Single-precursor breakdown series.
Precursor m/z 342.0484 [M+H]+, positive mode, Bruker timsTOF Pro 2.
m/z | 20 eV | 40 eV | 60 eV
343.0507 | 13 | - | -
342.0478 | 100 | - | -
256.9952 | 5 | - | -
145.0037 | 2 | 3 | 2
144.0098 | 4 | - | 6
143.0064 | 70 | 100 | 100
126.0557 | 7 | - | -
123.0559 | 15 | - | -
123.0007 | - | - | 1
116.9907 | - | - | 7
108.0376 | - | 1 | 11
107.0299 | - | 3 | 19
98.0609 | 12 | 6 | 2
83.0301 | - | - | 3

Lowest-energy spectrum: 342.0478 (C14H14ClFN3O2S+) on top. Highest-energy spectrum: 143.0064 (C7H5ClF+) on top.
Annotate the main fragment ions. 143.0064 C7H5ClF+; 108.0376 C7H5F+; 107.0299 C7H4F+; 98.0609 C5H8NO+. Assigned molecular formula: C14H13ClFN3O2S. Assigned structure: O=C1CCCN1Cc1nnc(SCc2cc(Cl)ccc2F)o1.
